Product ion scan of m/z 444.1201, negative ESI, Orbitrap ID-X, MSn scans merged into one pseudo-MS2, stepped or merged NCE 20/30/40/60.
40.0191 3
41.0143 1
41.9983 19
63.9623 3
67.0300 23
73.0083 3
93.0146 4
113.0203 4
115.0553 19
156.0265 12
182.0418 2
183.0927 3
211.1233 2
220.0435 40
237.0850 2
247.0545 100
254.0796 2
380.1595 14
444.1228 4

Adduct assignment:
[M-H]-
Enter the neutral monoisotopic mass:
445.1272
Candidate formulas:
C13H23F3N7O3PS (+0.2 ppm), C22H21F2N3O3S (+0.5 ppm), C14H28N3O9PS (-2.3 ppm); 122 CHNOPSFCl formulas within 5 ppm
Formula:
C22H21F2N3O3S
Q: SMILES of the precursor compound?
CC1=C(c2ccccc2)S(=O)(=O)N=C1N1CCCN(C(=O)c2cc(F)cc(F)c2)CC1
Substance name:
(3,5-DIFLUOROPHENYL)[4-(4-METHYL-1,1-DIOXIDO-5-PHENYL-3-ISOTHIAZOLYL)-1,4-DIAZEPAN-1-YL]METHANONE
